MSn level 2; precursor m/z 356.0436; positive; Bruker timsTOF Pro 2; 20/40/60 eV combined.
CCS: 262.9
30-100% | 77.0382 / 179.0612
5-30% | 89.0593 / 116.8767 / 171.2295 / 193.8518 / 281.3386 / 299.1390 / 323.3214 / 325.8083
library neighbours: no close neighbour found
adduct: [M+Na]+
neutral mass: 333.0530
candidate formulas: C10H12FN5O5S (+0.2 ppm), C11H13F2N5OS2 (+4.3 ppm), C10H7N9O5 (-7.9 ppm); 87 CHNOPSFCl formulas within 10 ppm
formula: C11H13F2N5OS2
smiles: C(=O)(NCC(C)c1ncc(C)s1)Nc1nnc(C(F)F)s1
